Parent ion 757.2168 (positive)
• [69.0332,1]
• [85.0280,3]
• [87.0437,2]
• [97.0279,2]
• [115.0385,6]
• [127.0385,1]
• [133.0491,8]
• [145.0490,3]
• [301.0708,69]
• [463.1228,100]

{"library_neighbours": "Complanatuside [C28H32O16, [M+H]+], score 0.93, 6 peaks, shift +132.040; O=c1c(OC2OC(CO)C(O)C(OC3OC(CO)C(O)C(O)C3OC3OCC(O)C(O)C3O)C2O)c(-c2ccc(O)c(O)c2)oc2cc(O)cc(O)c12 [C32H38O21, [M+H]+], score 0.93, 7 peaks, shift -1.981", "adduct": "[M+H]+", "formula": "C33H40O20", "precursor_ion": "C33H41O20+", "fragments": "463.1228 C22H23O11+, 301.0708 C16H13O6+, 133.0491 C5H9O4+, 115.0385 C5H7O3+", "class": "Phenylpropanoids and polyketides > Flavonoids", "name": "Complanatoside b", "smiles": "COc1cc(O)c2c(=O)c(OC3OC(CO)C(O)C(O)C3OC3OCC(O)(CO)C3O)c(-c3ccc(OC4OC(CO)C(O)C(O)C4O)cc3)oc2c1", "reported_from": "Astragalus complanatus", "instrument": "Orbitrap ID-X", "collision_energy": "NCE 20"}
